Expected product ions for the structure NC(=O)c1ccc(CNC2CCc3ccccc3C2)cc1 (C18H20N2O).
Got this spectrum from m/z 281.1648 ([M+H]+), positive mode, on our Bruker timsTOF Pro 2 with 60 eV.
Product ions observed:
91.055 = 100 "C7H7+"
106.066 = 66 "C7H8N+"
116.063 = 22 "C9H8+"
115.055 = 14 "C9H7+"
131.086 = 13 "C10H11+"
77.039 = 11 "C6H5+"
129.071 = 9 "C10H9+"
79.055 = 8 "C6H7+"
128.063 = 8 "C10H8+"
89.039 = 3 "C7H5+"
103.055 = 3 "C8H7+"
65.039 = 3 "C5H5+"
90.047 = 2 "C7H6+"
127.055 = 2 "C10H7+"
CCS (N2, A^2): 173.2
